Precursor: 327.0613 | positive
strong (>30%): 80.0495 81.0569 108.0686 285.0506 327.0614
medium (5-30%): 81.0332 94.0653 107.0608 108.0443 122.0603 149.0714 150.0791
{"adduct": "[M+H]+", "candidate_formulas": "C14H12F2N2O3S (+1.1 ppm), C13H17ClF2O3S (-4.5 ppm), C14H15FN2O2S2 (-5.7 ppm), C12H9F3N6S (-6.5 ppm), C11H16FO8P (-8.2 ppm); 102 CHNOPSFCl formulas within 10 ppm", "formula": "C14H12F2N2O3S", "neutral_losses": "C2H2O (ketene) to 285.0506", "name": "N-[3-(3,4-difluorobenzenesulfonamido)phenyl]acetamide", "smiles": "O=C(C)Nc1cccc(NS(=O)(=O)c2ccc(F)c(F)c2)c1", "instrument": "Bruker timsTOF Pro 2", "collision_energy": "20/40/60 eV combined", "ccs": "170.5"}
